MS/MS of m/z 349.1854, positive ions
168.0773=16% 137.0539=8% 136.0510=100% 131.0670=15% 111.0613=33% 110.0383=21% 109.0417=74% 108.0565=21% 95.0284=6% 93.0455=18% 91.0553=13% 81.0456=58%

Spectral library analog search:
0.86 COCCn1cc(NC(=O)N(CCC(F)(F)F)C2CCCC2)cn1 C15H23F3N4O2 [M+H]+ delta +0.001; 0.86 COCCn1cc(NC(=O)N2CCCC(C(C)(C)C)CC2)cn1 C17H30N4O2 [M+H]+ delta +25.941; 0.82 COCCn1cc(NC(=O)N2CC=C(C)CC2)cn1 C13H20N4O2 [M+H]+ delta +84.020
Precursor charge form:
[M+H]+
Formula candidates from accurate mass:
C15H23F3N4O2 (+2.3 ppm), C13H28F3N2O3P (-2.4 ppm), C18H20N8 (-8.5 ppm), C14H29N4O2PS (+9.3 ppm); 43 CHNOPSFCl formulas within 10 ppm
Formula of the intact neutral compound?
C15H23F3N4O2
Connectivity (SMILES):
COCCn1cc(NC(=O)N(C)C2CCCCC2C(F)(F)F)cn1
Title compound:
3-[1-(2-methoxyethyl)-1H-pyrazol-4-yl]-1-methyl-1-[(1S,2R)-2-(trifluoromethyl)cyclohexyl]urea
MS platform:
Bruker timsTOF Pro 2
Collision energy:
60 eV
Collision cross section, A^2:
185.4
